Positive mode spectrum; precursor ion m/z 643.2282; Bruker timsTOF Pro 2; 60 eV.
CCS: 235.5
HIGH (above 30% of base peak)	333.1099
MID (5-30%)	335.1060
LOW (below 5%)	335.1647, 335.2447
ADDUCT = [2M+Na]+
NEUTRAL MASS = 310.1197
FORMULA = C14H19ClN4O2
